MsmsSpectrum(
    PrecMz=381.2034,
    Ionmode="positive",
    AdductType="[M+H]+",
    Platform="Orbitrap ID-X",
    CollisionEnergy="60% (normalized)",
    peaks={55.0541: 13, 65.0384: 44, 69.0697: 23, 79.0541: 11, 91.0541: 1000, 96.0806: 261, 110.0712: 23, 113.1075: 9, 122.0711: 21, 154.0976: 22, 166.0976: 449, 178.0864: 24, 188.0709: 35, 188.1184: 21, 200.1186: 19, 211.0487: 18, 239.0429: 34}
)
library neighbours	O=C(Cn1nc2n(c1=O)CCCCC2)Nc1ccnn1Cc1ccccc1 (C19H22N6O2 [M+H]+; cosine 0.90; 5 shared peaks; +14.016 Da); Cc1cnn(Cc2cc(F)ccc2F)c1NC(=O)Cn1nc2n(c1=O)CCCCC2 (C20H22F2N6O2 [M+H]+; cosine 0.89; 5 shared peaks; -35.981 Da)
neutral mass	380.1961
candidate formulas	C20H24N6O2 (+0.1 ppm), C12H25F5N6O2 (+0.5 ppm), C25H26F2O (+2.5 ppm), C19H28N2O6 (+3.6 ppm); 32 CHNOPSFCl formulas within 5 ppm
formula	C20H24N6O2
precursor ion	C20H25N6O2+
fragments	166.0976 C8H12N3O+; 91.0541 C7H7+
smiles	n1c(C)cc(NC(=O)Cn2nc3n(c2=O)CCCCC3)n1Cc1ccccc1
